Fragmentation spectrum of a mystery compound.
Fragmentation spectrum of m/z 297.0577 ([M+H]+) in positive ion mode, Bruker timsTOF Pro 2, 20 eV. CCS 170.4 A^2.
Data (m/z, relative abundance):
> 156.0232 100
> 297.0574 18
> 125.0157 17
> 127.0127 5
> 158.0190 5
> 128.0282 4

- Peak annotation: 156.0232 C5H6N3OS+; 128.0282 C4H6N3S+; 125.0157 C7H6Cl+
- Ion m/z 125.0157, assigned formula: C7H6Cl+
- Elemental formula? C12H13ClN4OS
- Degree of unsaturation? 8
- What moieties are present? amide; thioether; benzene ring; aryl chloride
- Enter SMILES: Cn1cnnc1SCC(=O)NCc1ccc(Cl)cc1
